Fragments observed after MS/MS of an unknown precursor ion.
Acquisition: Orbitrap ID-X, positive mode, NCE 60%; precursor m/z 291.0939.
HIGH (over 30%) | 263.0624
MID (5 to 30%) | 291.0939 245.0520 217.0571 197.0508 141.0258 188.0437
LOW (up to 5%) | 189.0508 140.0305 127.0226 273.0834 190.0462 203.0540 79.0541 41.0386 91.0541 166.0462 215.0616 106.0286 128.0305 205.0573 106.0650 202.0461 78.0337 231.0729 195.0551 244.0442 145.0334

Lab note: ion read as [M+H]+, so M = 291.0939 - 1.0073 = 290.0866 Da.
Mass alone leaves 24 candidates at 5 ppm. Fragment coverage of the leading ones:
C15H12F2N2O2 -0.2 ppm, 97%
C8H20FN2O4PS +0.3 ppm, 90%
C9H20ClFN2O3S -0.3 ppm, 90%
C6H14F3N6O2P -0.6 ppm, 94%
C9H14N4O7 +1.3 ppm, 88%
We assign C15H12F2N2O2, which fits the MS/MS peaks best (-0.2 ppm; RDBE = 10).
Consistent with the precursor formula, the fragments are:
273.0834 C15H11F2N2O+, loss of water (H2O)
263.0624 C13H9F2N2O2+, loss of ethylene (C2H4)
245.0520 C13H7F2N2O+, loss of C2H6O
217.0571 C12H7F2N2+, loss of C3H6O2
203.0540 C12H7F2N+, loss of C3H6NO2
197.0508 C12H6FN2+, loss of C3H7FO2
Identified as O=C(O)c1nn(-c2ccc(F)cc2F)c2c1C1CCC2C1 (molecular formula C15H12F2N2O2).
